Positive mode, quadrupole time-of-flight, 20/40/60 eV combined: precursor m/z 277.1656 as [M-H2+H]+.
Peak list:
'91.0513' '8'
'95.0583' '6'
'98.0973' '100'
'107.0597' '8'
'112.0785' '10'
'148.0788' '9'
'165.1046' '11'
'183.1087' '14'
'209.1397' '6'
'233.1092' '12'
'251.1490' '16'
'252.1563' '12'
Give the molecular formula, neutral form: C14H22N4O2. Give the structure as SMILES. CCOc1cc(NCC2CCN(C(C)=O)CC2)ncn1.
